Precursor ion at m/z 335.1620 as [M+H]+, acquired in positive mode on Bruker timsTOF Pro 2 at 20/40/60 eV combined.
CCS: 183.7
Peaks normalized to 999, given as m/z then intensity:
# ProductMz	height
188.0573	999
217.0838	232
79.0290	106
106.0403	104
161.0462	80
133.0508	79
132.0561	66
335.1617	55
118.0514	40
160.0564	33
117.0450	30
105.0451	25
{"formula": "C18H18N6O", "smiles": "CC1CN(C(=O)Nc2cnn(-c3ncccn3)c2)C1c1ccccc1"}
